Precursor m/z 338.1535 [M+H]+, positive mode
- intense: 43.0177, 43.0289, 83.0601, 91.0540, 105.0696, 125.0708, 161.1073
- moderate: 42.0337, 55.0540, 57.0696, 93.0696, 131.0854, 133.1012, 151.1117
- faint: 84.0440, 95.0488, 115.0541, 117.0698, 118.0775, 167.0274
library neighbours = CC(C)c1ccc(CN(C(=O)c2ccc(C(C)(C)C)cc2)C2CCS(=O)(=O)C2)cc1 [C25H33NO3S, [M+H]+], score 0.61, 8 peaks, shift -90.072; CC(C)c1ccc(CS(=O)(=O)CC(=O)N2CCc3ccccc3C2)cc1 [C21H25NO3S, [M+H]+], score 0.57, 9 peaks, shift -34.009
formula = C16H23N3O3S
fragments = 125.0708 C6H9N2O+; 83.0601 C4H7N2+; 43.0289 CH3N2+
diagnostic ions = 57.0696 = butyl cation
smiles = Cc1nc(C(C)(C)NS(=O)(=O)c2ccc(C(C)(C)C)cc2)no1
instrument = Orbitrap ID-X
collision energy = NCE 60
